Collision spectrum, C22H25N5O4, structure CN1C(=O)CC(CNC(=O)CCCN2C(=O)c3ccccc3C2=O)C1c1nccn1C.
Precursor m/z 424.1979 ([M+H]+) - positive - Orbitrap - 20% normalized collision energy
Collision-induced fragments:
(83.0599, 9) (110.0596, 23) (180.1129, 11) (192.1128, 5) (209.1395, 5) (393.1556, 4) (424.1981, 100)
